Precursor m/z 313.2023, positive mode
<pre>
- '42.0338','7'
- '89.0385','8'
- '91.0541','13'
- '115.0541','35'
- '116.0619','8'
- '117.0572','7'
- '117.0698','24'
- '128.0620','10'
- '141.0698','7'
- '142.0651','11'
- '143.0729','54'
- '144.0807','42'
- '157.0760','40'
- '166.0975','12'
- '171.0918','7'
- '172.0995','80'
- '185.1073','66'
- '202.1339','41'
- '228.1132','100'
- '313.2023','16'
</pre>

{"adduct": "[M+H]+", "candidate_formulas": "C18H24N4O (0.0 ppm), C8H22F2N10O (+1.3 ppm), C10H28N6O3S (+2.1 ppm), C11H21FN10 (+5.0 ppm); 10 CHNOPSFCl formulas within 5 ppm", "formula": "C18H24N4O", "fragments": "228.1132 C13H14N3O+; 185.1073 C12H13N2+; 172.0995 C11H12N2+", "rdbe": "9", "name": "3-cyclopentyl-1-{2-[4-(1-methyl-1H-pyrazol-5-yl)phenyl]ethyl}urea", "smiles": "c1cc(-c2ccnn2C)ccc1CCNC(=O)NC1CCCC1", "instrument": "Orbitrap ID-X, MSn scans merged into one pseudo-MS2", "collision_energy": "merged NCE 20/40/45/60"}
